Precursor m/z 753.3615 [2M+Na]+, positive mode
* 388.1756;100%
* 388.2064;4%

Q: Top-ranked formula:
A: C20H23N5O2
Q: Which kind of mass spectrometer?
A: Bruker timsTOF Pro 2
Q: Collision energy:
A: 20 eV
Q: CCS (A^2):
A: 265.2
